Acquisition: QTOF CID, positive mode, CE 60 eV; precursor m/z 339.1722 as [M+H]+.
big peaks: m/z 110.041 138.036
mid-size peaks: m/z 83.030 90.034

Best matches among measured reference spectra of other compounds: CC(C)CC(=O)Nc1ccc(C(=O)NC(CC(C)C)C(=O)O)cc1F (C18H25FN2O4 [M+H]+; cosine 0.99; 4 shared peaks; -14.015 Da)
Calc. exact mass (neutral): 338.1642
Formula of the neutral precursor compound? C17H23FN2O4
Major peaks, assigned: 138.036 C7H5FNO+; 110.041 C6H5FN+; 90.034 C6H4N+
Detected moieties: carboxylic acid, amide, benzene ring, aryl fluoride
Identify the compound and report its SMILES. O=C(CC(C)C)Nc1ccc(C(=O)NC(C(=O)O)C(C)C)cc1F
